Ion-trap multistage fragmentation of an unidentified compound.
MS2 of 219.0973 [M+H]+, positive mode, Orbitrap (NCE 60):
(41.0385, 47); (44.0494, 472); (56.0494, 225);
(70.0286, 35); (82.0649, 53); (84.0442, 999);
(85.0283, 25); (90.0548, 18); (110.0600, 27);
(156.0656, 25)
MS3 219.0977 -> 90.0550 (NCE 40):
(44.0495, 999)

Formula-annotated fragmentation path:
C8H15N2O5+ -(C5H7NO3)-> C3H8NO2+
{"formula": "C8H14N2O5", "class": "Organic acids and derivatives > Carboxylic acids and derivatives > Amino acids, peptides, and analogues", "smiles": "OC(=O)C(N)CCC(=O)NC(C)C(=O)O", "name": "Gamma-Glutamylalanine"}
